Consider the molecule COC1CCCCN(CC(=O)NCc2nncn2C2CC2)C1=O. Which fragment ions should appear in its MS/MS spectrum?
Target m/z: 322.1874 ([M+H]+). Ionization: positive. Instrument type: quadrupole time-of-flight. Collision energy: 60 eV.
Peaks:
```text
68.051:10,
70.066:7,
77.039:4,
79.055:8,
80.050:10,
81.058:12,
94.066:6,
96.081:69,
98.097:100,
108.057:3,
110.072:14,
122.072:12,
124.076:11,
128.108:25,
139.098:3
```
CCS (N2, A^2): 173.4
